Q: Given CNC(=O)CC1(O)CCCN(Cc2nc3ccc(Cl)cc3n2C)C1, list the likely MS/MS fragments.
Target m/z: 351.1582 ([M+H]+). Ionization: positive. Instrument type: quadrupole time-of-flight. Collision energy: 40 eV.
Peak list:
BEGIN PEAKS
'82.0652': 7 C5H8N+
'96.0810': 23 C6H10N+
'108.0813': 6 C7H10N+
'112.0761': 31 C6H10NO+
'124.0762': 20 C7H10NO+
'126.0921': 6 C7H12NO+
'136.0764': 33 C8H10NO+
'138.0918': 8 C8H12NO+
'142.0867': 18 C7H12NO2+
'155.1187': 20 C8H15N2O+
'167.0375': 16 C8H8ClN2+
'167.1186': 58 C9H15N2O+
'179.0380': 53 C9H8ClN2+
'185.1292': 100 C9H17N2O2+
END PEAKS
Ion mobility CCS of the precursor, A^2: 180.7
